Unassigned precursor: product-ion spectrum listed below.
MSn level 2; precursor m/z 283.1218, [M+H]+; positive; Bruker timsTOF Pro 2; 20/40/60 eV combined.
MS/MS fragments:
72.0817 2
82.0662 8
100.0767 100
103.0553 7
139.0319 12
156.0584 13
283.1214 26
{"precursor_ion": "C14H20ClN2O2+", "formula": "C14H19ClN2O2", "rdbe": "6", "groups": "amide, secondary amine, benzene ring, morpholine, aryl chloride", "smiles": "CC1OCCNC1C(=O)NCCc1ccccc1Cl"}
